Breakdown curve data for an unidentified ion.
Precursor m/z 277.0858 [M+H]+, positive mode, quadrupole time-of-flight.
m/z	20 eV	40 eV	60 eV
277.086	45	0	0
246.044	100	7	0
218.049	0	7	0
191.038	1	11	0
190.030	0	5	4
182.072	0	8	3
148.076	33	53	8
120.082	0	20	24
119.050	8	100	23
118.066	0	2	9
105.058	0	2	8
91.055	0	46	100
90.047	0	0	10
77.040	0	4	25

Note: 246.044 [C12H9ClN3O+] is the top peak at low CE, replaced by 91.055 [C7H7+] once the energy is high.
FRAGMENTS	246.044 C12H9ClN3O+; 148.076 C9H10NO+; 120.082 C8H10N+; 119.050 C8H7O+; 91.055 C7H7+; 77.040 C6H5+
FORMULA	C13H13ClN4O
SMILES	CNC(=O)c1cccc(CNc2ncncc2Cl)c1
NAME	3-{[(5-chloropyrimidin-4-yl)amino]methyl}-N-methylbenzamide
